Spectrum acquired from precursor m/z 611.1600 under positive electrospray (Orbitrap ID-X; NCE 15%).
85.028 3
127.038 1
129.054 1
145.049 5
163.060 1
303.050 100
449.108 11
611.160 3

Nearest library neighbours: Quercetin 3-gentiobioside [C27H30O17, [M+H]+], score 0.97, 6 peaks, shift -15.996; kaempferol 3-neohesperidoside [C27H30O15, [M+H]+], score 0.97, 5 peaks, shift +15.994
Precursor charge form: [M+H]+
Formula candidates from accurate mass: C33H27F4O5P (-0.8 ppm), C27H30O16 (-1.1 ppm), C20H36ClFN4O10S2 (-3.0 ppm), C17H32F5N4O10PS (+5.0 ppm); 514 CHNOPSFCl formulas within 5 ppm
What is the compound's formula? C27H30O16
Identify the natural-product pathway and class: Shikimates and Phenylpropanoids / Flavonoids
State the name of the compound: Rhodiosin
Candidate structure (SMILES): CC1OC(Oc2cc(O)c3c(=O)c(O)c(-c4ccc(O)cc4)oc3c2O)C(O)C(OC2OC(CO)C(O)C(O)C2O)C1O
Which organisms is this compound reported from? Rhodiola rosea, Rhodiola sachalinensis, Rhodiola crenulata
